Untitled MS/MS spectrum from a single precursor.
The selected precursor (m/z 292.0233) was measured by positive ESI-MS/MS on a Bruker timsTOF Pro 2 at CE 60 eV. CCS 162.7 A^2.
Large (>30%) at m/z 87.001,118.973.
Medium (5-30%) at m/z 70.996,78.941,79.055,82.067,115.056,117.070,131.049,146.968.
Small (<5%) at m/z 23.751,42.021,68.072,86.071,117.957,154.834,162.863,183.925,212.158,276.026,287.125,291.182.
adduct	[M+H-H2O]+
neutral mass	309.0260
precursor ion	C11H15ClNO2S2+
fragments	118.973 C4H4ClS+, 79.055 C6H7+
formula	C11H16ClNO3S2
rdbe	4
groups	alcohol, sulfonamide, piperidine, thiophene, aryl chloride
smiles	Cc1cc(S(=O)(=O)N2CCCC(C)(O)C2)sc1Cl
